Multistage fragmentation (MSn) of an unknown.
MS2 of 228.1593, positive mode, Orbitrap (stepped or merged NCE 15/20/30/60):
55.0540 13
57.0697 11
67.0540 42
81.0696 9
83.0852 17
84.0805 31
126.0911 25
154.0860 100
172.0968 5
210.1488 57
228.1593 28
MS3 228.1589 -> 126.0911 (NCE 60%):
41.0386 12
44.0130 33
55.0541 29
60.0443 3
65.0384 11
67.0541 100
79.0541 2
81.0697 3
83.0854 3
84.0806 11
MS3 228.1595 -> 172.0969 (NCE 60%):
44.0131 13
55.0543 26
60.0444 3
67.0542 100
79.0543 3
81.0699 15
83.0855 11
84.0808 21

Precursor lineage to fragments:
C12H22NO3+ -(C5H10O2)-> C7H12NO+
C12H22NO3+ -(C4H8)-> C8H14NO3+
1. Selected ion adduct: [M+H]+
2. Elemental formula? C12H21NO3
3. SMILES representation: CC(C)(C)NC(=O)CC1(C(=O)O)CCCC1
